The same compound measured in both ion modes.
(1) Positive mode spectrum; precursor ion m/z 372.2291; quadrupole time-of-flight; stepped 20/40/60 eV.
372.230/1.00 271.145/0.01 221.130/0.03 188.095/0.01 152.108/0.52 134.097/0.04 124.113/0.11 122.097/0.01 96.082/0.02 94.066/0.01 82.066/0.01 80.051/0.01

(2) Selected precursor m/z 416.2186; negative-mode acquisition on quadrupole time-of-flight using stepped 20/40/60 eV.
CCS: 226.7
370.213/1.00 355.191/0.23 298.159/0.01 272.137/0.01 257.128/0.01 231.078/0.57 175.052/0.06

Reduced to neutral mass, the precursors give 371.2218 from 372.2291 as [M+H]+; 371.2204 from 416.2186 as [M+HCOO]-.
- Assigned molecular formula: C21H29N3O3
- Peak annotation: from the [M+H]+ precursor, 152.108 C9H14NO+, 134.097 C9H12N+, 124.113 C8H14N+
- Compound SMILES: COc1ccc(NC(=O)C2CCN(C3CC3)CC2)cc1N1CCCCC1=O
- Identify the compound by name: 1-cyclopropyl-N-[4-methoxy-3-(2-oxopiperidin-1-yl)phenyl]piperidine-4-carboxamide
